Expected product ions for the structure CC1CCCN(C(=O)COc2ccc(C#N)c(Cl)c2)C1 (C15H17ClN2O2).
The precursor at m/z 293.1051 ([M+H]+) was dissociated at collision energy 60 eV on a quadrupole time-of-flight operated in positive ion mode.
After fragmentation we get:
Big peaks (>30%) at m/z 84.0812 [C5H10N+] 126.0920 [C7H12NO+].
Mid-size peaks (5-30%) at m/z 98.0973 [C6H12N+] 100.0188 [C7H2N+] 135.9956 [C7H3ClN+].
Small peaks (<5%) at m/z 70.0658 [C4H8N+] 112.0760 [C6H10NO+] 164.0016.
